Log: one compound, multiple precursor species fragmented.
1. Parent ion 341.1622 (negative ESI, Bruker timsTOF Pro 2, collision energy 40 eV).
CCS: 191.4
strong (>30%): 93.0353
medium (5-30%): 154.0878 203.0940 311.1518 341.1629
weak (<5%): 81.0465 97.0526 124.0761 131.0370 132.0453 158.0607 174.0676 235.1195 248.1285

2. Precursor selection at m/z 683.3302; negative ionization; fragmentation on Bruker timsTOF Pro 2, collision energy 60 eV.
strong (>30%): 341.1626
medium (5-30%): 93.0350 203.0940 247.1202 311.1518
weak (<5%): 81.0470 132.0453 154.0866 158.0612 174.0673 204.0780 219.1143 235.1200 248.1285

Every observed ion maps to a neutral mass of 342.1695 from 341.1622 as [M-H]-; 342.1687 from 683.3302 as [2M-H]-.
Question: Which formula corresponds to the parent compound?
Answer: C18H22N4O3
Question: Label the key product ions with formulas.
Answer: from the [2M-H]- precursor, 341.1626 C18H21N4O3-, 311.1518 C17H19N4O2-, 247.1202 C12H15N4O2-, 203.0940 C10H11N4O-, 93.0350 C6H5O-
Question: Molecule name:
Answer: N-{[3-(phenoxymethyl)-1H-1,2,4-triazol-5-yl]methyl}-6-oxaspiro[2.5]octane-1-carboxamide
Question: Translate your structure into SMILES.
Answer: C1COCCC12CC2C(=O)NCc1nc(COc2ccccc2)n[nH]1
